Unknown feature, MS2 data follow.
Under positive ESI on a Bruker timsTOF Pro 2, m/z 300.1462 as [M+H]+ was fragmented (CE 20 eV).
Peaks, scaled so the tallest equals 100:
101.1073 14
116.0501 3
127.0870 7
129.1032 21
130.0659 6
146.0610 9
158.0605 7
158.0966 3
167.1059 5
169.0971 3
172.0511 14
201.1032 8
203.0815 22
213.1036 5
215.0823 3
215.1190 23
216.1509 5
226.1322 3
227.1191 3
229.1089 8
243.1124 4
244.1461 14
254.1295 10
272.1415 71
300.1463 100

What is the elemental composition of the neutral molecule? C15H17N5O2. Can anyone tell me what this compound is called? 1-methyl-4-(5-phenyl-1H-1,2,3-triazole-4-carbonyl)-1,4-diazepan-2-one. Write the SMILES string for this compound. CN1CCCN(C(=O)c2nn[nH]c2-c2ccccc2)CC1=O.
